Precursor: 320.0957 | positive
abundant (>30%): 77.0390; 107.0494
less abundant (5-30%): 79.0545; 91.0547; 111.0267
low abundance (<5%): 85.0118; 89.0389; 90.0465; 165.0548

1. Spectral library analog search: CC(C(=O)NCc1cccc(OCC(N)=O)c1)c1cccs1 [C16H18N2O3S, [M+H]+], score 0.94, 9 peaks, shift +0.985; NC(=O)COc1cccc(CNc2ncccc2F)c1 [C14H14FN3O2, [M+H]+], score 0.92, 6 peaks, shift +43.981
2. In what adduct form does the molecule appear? [M+H]+
3. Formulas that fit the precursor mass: C8H19ClFN5O3S (+1.0 ppm), C13H18FNO5S (-1.7 ppm), C16H17NO4S (+1.9 ppm); 58 CHNOPSFCl formulas within 10 ppm
4. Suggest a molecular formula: C16H17NO4S
5. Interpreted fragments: 107.0494 C7H7O+, 79.0545 C6H7+, 77.0390 C6H5+
6. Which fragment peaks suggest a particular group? 91.0547 = benzyl/tropylium; 77.0390 = phenyl
7. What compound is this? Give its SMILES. CC(C(=O)NCc1cccc(OCC(=O)O)c1)c1cccs1
8. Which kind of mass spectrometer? Bruker timsTOF Pro 2
9. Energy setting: 60 eV
10. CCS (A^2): 173.8
